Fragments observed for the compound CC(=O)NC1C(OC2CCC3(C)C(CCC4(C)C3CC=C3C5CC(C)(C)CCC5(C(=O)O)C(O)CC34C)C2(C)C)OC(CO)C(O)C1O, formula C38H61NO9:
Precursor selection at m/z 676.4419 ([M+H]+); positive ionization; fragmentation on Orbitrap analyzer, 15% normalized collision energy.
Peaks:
138.055 22
168.066 27
186.076 90
204.087 999
222.098 439
455.352 24
